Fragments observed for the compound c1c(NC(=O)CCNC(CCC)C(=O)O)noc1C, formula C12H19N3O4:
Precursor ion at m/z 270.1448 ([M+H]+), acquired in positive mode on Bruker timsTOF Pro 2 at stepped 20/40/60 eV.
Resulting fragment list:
Dominant: [84.081 [C5H10N+], 99.056 [C4H7N2O+], 102.092 [C5H12NO+], 130.087 [C6H12NO2+], 141.066 [C6H9N2O2+], 153.067 [C7H9N2O2+], 224.140 [C11H18N3O2+]]
Intermediate: [88.040 [C3H6NO2+], 123.056 [C6H7N2O+], 126.092 [C7H12NO+], 270.146 [C12H20N3O4+]]
Minor: [72.045 [C3H6NO+], 72.081 [C4H10N+], 111.056 [C5H7N2O+], 135.056 [C7H7N2O+], 153.103 [C8H13N2O+]]
CCS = 165.8
